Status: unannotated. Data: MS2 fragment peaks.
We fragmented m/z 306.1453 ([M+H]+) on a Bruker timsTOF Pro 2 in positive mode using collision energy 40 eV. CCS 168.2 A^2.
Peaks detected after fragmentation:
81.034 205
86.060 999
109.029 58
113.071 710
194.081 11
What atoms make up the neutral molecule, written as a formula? C15H19N3O4. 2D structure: CC(C)c1nnc(C2COCCN2C(=O)Cc2ccoc2)o1.
